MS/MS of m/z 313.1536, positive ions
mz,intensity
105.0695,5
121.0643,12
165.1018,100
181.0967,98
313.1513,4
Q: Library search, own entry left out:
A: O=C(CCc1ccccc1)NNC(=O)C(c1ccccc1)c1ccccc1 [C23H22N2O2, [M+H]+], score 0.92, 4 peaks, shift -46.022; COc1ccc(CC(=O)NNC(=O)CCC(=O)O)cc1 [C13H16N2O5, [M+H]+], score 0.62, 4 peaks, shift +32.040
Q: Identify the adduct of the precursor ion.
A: [M+H]+
Q: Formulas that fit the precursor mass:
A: C13H29ClN2S2 (+0.8 ppm), C18H23ClF2 (+2.2 ppm), C18H20N2O3 (-3.4 ppm), C9H22FN6O3P (-3.8 ppm), C11H25N2O6P (+4.2 ppm); 18 CHNOPSFCl formulas within 5 ppm
Q: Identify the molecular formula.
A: C18H20N2O3
Q: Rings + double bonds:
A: 10
Q: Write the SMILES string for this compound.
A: COc1ccc(CC(=O)NNC(=O)CCc2ccccc2)cc1
Q: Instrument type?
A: Orbitrap ID-X
Q: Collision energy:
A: NCE 15%
